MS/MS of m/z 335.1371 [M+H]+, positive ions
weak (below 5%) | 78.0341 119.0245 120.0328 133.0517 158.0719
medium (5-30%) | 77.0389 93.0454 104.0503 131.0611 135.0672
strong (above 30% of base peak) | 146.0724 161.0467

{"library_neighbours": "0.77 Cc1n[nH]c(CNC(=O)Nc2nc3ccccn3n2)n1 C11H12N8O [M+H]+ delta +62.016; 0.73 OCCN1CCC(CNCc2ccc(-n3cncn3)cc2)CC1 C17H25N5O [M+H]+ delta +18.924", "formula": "C16H14N8O", "fragments": "161.0467 C7H5N4O+; 146.0724 C8H8N3+; 135.0672 C6H7N4+; 133.0517 C6H5N4+; 77.0389 C6H5+", "diagnostic_ions": "77.0389 = phenyl", "smiles": "O=C(NCc1nncn1-c1ccccc1)Nc1nc2ccccn2n1", "instrument": "Bruker timsTOF Pro 2", "collision_energy": "60 eV", "ccs": "179.3"}
